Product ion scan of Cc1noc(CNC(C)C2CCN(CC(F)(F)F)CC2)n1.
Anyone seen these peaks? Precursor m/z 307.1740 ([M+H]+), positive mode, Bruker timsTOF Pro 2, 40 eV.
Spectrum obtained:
    192.100:999 C9H13F3N+
    194.116:783 C9H15F3N+
    138.053:453 C5H7F3N+
    126.053:404 C4H7F3N+
    124.113:344 C8H14N+
    112.037:315 C3H5F3N+
    164.069:108 C7H9F3N+
    110.021:106 C3H3F3N+
    150.054:68 C6H7F3N+
    92.031:43 C3H4F2N+
    81.071:43 C6H9+
    96.082:42 C6H10N+
    93.071:39
    177.077:36
    109.089:35
    163.061:23
    223.142:21 C10H18F3N2+
    83.086:21 C6H11+
